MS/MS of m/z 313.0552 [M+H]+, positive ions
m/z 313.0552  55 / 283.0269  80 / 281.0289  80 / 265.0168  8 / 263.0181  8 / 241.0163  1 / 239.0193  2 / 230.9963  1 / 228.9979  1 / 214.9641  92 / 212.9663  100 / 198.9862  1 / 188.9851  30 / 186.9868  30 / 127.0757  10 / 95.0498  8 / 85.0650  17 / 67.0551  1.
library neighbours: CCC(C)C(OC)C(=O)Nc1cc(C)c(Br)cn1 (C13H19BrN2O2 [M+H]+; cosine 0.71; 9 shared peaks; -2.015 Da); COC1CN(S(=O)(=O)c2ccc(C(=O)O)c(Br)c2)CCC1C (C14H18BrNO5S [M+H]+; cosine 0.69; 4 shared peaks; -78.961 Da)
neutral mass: 312.0473
formula: C13H17BrN2O2
neutral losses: CH4O (methanol) to 281.0289
smiles: O(C)C1(CC(=O)Nc2ccc(Br)c(C)n2)CCC1
name: N-(5-bromo-6-methylpyridin-2-yl)-2-(1-methoxycyclobutyl)acetamide
instrument: Bruker timsTOF Pro 2
collision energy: 20 eV
ccs: 162.2
